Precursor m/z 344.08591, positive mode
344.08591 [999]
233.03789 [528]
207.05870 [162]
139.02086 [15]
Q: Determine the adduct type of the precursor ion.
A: [M+H]+
Q: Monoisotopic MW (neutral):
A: 343.0791
Q: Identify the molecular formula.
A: C17H14FN3O2S
Q: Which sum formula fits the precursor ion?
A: C17H15FN3O2S+
Q: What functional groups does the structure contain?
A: amide; benzene ring; thiophene; pyrimidine; aryl fluoride
Q: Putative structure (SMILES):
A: Cc1c(C(=O)Nc2ccc(F)cc2)sc2nc3n(c(=O)c12)CCC3
Q: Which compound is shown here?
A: N-(4-fluorophenyl)-3-methyl-4-oxo-4,6,7,8-tetrahydropyrrolo[1,2-a]thieno[2,3-d]pyrimidine-2-carboxamide
Q: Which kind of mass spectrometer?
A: Orbitrap ID-X
Q: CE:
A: 20% (normalized)
